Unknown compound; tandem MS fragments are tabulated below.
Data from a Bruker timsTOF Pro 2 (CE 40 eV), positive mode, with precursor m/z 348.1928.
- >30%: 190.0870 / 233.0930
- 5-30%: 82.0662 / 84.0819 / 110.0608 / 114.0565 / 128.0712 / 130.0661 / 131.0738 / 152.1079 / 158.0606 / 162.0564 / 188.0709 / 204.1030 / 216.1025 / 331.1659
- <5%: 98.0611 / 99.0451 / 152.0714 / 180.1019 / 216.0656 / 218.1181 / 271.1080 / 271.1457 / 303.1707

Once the [M+H]+ adduct is accounted for, M = 348.1928 - 1.0073 = 347.1855 Da.
Candidates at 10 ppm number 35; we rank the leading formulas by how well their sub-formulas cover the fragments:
C18H25N3O4 +2.9 ppm, 99%
C23H25NO2 -8.7 ppm, 74%
C9H24F3N9S +8.0 ppm, 72%
C9H27FN7O4P +2.6 ppm, 71%
No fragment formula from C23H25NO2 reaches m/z 233.0930, yet C18H25N3O4 explains it as C12H13N2O3+.
Assigned: C18H25N3O4; ppm error +2.9; rings + double bonds 8.
Going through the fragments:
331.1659 C18H23N2O4+, loss of ammonia (H3N)
233.0930 C12H13N2O3+, loss of C6H13NO
216.1025 C13H14NO2+, loss of C5H12N2O2
204.1030 C12H14NO2+, loss of C6H12N2O2
190.0870 C11H12NO2+, loss of C7H14N2O2
152.1079 C9H14NO+, loss of C9H12N2O3
128.0712 C6H10NO2+, loss of C12H16N2O2
110.0608 C6H8NO+, loss of C12H18N2O3
84.0819 C5H10N+, loss of C13H16N2O4; tetrahydropyridinium (piperidine type)
Candidate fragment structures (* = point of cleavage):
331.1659 *C(=O)CC(C)C(=O)N1CCC(Nc2cccc(C(=O)OC)c2)CC1
216.1025 *CCC(CC*)Nc1cccc(C(=O)OC)c1
152.1079 *CC(C)C(=O)N1CCC(*)CC1
110.0608 *C(=O)N1CCC(*)CC1
The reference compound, COC(=O)c1cccc(NC2CCN(C(=O)C(C)CC(N)=O)CC2)c1, has the formula C18H25N3O4.
